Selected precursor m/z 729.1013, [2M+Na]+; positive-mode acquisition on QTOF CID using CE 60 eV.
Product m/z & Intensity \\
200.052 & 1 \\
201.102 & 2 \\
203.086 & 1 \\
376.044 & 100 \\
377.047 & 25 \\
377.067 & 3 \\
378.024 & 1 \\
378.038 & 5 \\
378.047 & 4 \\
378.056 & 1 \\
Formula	C16H16FNO3S2
Smiles	O=C(c1ccc(F)cc1)N(Cc1cccs1)C1CCS(=O)(=O)C1
Name	N-(1,1-dioxo-1lambda6-thiolan-3-yl)-4-fluoro-N-[(thiophen-2-yl)methyl]benzamide
